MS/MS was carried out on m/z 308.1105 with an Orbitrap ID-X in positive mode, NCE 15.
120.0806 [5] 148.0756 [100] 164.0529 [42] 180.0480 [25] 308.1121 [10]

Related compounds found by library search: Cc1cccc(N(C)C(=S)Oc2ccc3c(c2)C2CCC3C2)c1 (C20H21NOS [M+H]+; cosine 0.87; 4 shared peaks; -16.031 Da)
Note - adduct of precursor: [M+H]+
Give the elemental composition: C19H17NOS
Compound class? Benzenoids / Naphthalenes
What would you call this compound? tolnaftate
Canonical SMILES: CN(C(=S)Oc1ccc2ccccc2c1)c1cccc(C)c1
